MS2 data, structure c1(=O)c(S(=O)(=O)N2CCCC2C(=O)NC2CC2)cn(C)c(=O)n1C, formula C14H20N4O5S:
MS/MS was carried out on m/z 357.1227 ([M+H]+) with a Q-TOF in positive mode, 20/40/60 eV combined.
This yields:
> moz: 68.049; abundance: 121
> moz: 69.057; abundance: 98
> moz: 171.023; abundance: 125
> moz: 187.018; abundance: 131
> moz: 203.012; abundance: 210
> moz: 208.108; abundance: 68
> moz: 272.070; abundance: 999
> moz: 274.068; abundance: 75
Collision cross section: 179.2
